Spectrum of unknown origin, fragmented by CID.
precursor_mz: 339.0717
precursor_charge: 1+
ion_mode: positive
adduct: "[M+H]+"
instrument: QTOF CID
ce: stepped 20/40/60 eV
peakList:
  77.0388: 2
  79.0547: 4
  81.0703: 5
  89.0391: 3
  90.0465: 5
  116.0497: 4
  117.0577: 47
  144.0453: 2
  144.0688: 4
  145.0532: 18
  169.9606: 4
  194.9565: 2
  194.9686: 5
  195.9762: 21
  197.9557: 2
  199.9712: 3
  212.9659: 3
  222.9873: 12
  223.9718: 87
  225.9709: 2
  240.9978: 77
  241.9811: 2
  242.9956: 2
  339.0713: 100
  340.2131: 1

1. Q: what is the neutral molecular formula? C15H19BrN2O2
2. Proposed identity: 5-bromo-N-(1-cyclobutyl-2-hydroxyethyl)-2-cyclopropylpyridine-3-carboxamide
3. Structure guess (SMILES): C1(C(CO)NC(=O)c2cc(Br)cnc2C2CC2)CCC1
